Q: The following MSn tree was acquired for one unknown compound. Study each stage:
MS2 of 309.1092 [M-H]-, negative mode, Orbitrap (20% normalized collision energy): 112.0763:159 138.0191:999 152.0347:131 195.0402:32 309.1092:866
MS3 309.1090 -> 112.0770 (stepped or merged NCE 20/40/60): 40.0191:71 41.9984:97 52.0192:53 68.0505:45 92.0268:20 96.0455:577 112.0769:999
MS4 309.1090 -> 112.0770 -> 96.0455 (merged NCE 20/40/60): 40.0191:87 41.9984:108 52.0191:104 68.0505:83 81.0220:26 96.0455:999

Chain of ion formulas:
C14H17N2O6- -(C8H7NO5)-> C6H10NO- -(CH4)-> C5H6NO-
{"formula": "C14H18N2O6", "smiles": "CC(C)(CCC(=O)O)NC(=O)COc1ccc([N+](=O)[O-])cc1"}
